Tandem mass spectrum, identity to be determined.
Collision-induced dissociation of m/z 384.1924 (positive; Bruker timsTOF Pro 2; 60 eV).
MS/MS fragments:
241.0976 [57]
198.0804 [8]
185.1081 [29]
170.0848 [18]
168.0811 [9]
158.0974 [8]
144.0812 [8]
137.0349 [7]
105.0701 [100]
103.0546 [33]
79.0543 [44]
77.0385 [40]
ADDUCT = [M+H]+
FORMULA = C21H25N3O4
SMILES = O1C(C)CN(C(=O)C(=O)Nc2cccnc2Oc2cccc(C)c2C)CC1C
NAME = 2-(2,6-dimethylmorpholin-4-yl)-N-[2-(2,3-dimethylphenoxy)pyridin-3-yl]-2-oxoacetamide
